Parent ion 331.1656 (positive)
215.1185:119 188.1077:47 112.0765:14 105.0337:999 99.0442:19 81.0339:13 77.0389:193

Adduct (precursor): [M+H]+. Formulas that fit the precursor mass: C11H22N8O2S (-1.0 ppm), C18H22N2O4 (+1.1 ppm), C11H19FN8O3 (+5.8 ppm), C16H19FN6O (-6.4 ppm), C18H23ClN4 (-8.5 ppm); 49 CHNOPSFCl formulas within 10 ppm. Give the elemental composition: C18H22N2O4. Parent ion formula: C18H23N2O4+. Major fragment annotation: 215.1185 C13H15N2O+, 188.1077 C12H14NO+, 105.0337 C7H5O+, 77.0389 C6H5+. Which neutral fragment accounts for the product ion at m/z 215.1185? C5H8O3. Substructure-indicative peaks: 105.0337 = benzoyl, 77.0389 = phenyl. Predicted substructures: carboxylic acid; amide; benzene ring; piperidine. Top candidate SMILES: O=C(NCC1(C(=O)O)CC1)C1CCN(C(=O)c2ccccc2)CC1. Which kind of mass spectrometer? Bruker timsTOF Pro 2. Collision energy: 40 eV. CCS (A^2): 180.6.
